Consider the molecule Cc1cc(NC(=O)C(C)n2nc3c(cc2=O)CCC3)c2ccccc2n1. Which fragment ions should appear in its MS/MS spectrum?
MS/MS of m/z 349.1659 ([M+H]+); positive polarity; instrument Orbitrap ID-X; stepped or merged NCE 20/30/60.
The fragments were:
mass:137.071 | intensity:2 | label:C7H9N2O+
mass:159.092 | intensity:100 | label:C10H11N2+
mass:163.087 | intensity:73 | label:C9H11N2O+
mass:191.082 | intensity:28 | label:C10H11N2O2+
mass:349.165 | intensity:10 | label:C20H21N4O2+
